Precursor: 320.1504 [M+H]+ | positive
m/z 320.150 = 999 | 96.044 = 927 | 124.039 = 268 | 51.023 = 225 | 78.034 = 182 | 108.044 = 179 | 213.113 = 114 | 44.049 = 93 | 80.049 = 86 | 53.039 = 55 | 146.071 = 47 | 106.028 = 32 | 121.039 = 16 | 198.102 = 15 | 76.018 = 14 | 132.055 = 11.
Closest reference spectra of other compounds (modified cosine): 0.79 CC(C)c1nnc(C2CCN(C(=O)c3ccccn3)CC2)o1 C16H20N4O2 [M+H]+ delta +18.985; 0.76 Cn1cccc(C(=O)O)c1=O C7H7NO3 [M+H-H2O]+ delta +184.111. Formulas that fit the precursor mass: C18H17N5O (-0.6 ppm), C10H21N7O3S (+1.5 ppm), C10H19ClFN9 (-1.5 ppm), C12H22ClF4N3 (-2.2 ppm); 17 CHNOPSFCl formulas within 5 ppm. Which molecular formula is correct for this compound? C18H17N5O. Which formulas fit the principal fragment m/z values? 96.044 C5H6NO+, 78.034 C5H4N+, 51.023 C4H3+. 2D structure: N#Cc1ccc(N2CC3CN(C(=O)c4ccccn4)CC3C2)nc1. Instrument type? Orbitrap ID-X, MSn scans merged into one pseudo-MS2. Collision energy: merged NCE 20/40/45/60.
